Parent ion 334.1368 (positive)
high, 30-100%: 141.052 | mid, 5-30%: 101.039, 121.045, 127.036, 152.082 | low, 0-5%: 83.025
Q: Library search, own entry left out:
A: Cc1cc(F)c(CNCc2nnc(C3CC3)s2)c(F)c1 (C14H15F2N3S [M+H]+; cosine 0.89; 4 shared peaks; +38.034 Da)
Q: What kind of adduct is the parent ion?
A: [M+H]+
Q: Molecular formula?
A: C17H17F2N3O2
Q: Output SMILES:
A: CCCc1nc(-c2noc(CC(C)c3ccc(F)cc3F)n2)co1
Q: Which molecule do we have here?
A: 5-[2-(2,4-difluorophenyl)propyl]-3-(2-propyl-1,3-oxazol-4-yl)-1,2,4-oxadiazole
Q: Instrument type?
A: Bruker timsTOF Pro 2
Q: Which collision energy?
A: 40 eV
Q: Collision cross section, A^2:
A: 177.5
